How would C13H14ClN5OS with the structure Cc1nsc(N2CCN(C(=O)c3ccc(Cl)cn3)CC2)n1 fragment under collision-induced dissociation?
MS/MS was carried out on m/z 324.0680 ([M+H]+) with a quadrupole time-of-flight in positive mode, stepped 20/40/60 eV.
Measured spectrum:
(111.995 : 100) C5H3ClN+
(324.069 : 75) C13H15ClN5OS+
(139.990 : 26) C6H3ClNO+
(183.033 : 12) C8H8ClN2O+
(76.018 : 11) C5H2N+
(209.048 : 8) C10H10ClN2O+
(139.006 : 5) C6H4ClN2+
(142.044 : 4) C5H8N3S+
(140.999 : 4)
(101.017 : 3) C3H5N2S+
(179.037 : 3) C9H8ClN2+
(239.999 : 2)
